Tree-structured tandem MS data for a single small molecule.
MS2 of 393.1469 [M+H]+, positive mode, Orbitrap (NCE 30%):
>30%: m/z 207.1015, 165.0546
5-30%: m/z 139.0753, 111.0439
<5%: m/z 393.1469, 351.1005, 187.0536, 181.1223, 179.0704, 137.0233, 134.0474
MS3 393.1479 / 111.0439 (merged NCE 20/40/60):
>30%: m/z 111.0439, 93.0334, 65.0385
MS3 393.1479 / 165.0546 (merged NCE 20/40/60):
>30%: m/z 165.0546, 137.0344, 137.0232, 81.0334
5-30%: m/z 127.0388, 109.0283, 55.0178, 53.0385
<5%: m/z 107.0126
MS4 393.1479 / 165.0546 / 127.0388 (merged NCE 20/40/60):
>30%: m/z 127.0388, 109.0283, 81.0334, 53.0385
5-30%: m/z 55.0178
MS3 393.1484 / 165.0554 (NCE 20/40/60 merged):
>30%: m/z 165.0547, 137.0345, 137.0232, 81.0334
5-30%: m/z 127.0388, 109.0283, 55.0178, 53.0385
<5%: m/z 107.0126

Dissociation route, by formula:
C19H25N2O5S+, minus C10H16N2O2S gives C9H9O3+, minus C3H2 gives C6H7O3+
- Formula: C19H24N2O5S
- SMILES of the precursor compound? CCCOc1ccc(C(=O)Nc2cccc(NS(C)(=O)=O)c2)cc1OCC
